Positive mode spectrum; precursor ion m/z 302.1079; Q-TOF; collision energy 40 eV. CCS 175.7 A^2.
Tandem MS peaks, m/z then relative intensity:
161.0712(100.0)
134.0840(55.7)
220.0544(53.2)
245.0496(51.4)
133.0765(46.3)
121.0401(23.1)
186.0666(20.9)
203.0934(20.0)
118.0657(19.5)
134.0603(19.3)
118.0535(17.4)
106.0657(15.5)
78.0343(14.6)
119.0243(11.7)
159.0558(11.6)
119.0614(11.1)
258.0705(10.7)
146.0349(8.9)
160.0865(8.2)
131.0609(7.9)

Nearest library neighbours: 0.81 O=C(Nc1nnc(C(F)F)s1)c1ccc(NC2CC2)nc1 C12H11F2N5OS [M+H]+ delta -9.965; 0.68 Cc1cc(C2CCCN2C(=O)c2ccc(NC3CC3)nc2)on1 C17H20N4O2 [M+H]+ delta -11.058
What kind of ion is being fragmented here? [M+H]+
Which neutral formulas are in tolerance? C14H15N5OS (+3.0 ppm), C16H13F2N3O (-6.8 ppm), C9H15F4N5S (+7.3 ppm); 37 CHNOPSFCl formulas within 10 ppm
Formula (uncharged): C14H15N5OS
Lost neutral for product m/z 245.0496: C3H7N
Which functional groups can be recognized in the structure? amide; pyridine
Inferred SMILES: O=C(Nc1nnc(C2CC2)s1)c1ccc(NC2CC2)nc1
